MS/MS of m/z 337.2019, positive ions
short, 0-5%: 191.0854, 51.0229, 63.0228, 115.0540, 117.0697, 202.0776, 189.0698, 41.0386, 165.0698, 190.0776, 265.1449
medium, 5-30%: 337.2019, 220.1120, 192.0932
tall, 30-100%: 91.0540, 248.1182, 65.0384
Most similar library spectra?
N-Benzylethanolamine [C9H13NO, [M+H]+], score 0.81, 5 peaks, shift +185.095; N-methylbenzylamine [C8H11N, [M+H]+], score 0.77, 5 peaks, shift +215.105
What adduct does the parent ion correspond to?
[M+H]+
Computed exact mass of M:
336.1950
Molecular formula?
C20H24N4O
Fragment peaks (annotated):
248.1182 C16H14N3+, 91.0540 C7H7+, 65.0384 C5H5+, 51.0229 C4H3+
Substructure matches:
alcohol, secondary amine, benzene ring
SMILES:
CC(C)(CO)NCc1nn(Cc2ccccc2)nc1-c1ccccc1
Instrument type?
Orbitrap ID-X, MSn scans merged into one pseudo-MS2
CE:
merged NCE 20/30/40/60
